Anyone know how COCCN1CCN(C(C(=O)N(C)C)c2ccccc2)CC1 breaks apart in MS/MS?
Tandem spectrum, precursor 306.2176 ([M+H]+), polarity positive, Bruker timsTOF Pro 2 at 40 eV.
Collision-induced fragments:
84.069 / 3 "C4H8N2+";
91.055 / 22 "C7H7+";
97.077 / 27 "C5H9N2+";
99.092 / 19 "C5H11N2+";
100.076 / 2 "C5H10NO+";
105.071 / 3;
114.092 / 9 "C6H12NO+";
118.066 / 3 "C8H8N+";
132.081 / 2 "C9H10N+";
134.097 / 100 "C9H12N+";
142.111 / 49 "C7H14N2O+";
146.097 / 5 "C10H12N+";
174.116 / 5 "C11H14N2+";
190.124 / 2 "C12H16NO+";
233.166 / 27 "C14H21N2O+"
Ion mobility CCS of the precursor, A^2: 173.7
